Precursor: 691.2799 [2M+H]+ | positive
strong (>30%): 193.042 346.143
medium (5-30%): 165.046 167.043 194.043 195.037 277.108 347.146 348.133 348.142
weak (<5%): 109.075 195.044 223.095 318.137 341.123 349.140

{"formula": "C17H20ClN5O", "smiles": "C(c1ccccc1Cl)C1(C(=O)N2CC(N)C(n3ccnn3)C2)CC1", "instrument": "Bruker timsTOF Pro 2", "collision_energy": "40 eV", "ccs": "245.1"}
